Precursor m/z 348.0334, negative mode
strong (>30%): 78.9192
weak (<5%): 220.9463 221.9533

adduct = [M-H]-
formula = C15H16BrN3O2
groups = amide; primary amine; benzene ring; pyridine; pyrrolidine; aryl bromide
smiles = NCC1CCCN1C(=O)c1cc(O)nc2ccc(Br)cc12
instrument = Bruker timsTOF Pro 2
collision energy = 60 eV
ccs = 174.5
